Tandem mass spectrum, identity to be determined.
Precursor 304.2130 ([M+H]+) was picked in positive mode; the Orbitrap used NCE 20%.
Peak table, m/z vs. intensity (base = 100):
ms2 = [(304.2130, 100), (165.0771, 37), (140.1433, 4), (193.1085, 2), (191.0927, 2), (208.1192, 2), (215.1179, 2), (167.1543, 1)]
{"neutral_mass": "303.2059", "precursor_ion": "C16H26N5O+", "fragments": "165.0771 C7H9N4O+; 140.1433 C9H18N+", "formula": "C16H25N5O", "rdbe": "7", "groups": "amide; tertiary amine; piperazine; pyrimidine", "smiles": "C1CCCCC1CN1CCN(c2cc(C(N)=O)ncn2)CC1"}
